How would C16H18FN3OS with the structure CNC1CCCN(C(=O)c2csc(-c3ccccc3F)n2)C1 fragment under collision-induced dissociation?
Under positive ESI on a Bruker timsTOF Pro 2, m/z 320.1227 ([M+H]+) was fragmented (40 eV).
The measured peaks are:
strong (>30%): 206.008 [C10H5FNOS+]
medium (5-30%): 84.082 [C5H10N+] 178.013 [C9H5FNS+] 289.082 [C15H14FN2OS+]
weak (<5%): 224.019 [C13H6NOS+] 134.041
Collision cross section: 169.7
